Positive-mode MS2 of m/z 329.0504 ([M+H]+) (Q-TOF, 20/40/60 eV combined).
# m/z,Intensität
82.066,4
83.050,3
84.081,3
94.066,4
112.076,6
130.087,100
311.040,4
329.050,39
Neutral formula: C13H17BrN2O3. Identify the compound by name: N-(4-bromophenyl)-2-[(2S,4S)-4-hydroxy-2-(hydroxymethyl)pyrrolidin-1-yl]acetamide. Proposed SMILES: O=C(CN1CC(O)CC1CO)Nc1ccc(Br)cc1.
